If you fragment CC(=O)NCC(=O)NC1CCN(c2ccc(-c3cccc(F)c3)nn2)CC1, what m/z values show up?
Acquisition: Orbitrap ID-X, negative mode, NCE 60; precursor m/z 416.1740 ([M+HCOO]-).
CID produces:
Ion m/z: 41.998 44.998 72.045 73.040 98.024 99.056 111.056 127.087 154.098 169.097 188.062 328.157
norm. int.: 0.03 0.45 0.12 0.28 0.03 0.07 0.05 1.00 0.03 0.05 0.25 0.41
